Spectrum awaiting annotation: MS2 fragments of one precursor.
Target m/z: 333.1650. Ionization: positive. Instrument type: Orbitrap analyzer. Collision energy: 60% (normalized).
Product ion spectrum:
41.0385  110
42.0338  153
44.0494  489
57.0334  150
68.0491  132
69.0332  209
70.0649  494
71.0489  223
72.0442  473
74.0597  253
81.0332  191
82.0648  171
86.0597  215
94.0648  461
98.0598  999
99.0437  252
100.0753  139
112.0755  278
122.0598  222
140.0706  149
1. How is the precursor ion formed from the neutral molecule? [M+H]+
2. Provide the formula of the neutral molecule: C14H24N2O7
3. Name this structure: Spectinomycin
4. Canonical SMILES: CNC1C(O)C(NC)C2OC3(O)C(=O)CC(C)OC3OC2C1O
5. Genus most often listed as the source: Streptomyces
